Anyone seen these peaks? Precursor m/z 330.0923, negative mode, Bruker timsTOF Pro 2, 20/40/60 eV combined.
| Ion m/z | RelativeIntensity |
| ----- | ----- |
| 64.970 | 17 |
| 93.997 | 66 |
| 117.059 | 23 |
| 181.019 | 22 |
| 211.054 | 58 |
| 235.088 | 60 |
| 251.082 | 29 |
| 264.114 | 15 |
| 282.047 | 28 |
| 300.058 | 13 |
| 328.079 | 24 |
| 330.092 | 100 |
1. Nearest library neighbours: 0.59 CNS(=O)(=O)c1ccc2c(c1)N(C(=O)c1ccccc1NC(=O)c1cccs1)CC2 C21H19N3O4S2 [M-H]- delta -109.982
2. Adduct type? [M-H]-
3. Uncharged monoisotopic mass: 331.0991
4. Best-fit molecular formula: C16H17N3O3S
5. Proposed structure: CNS(=O)(=O)c1ccc2c(c1)N(C(=O)c1ccc(C)nc1)CC2
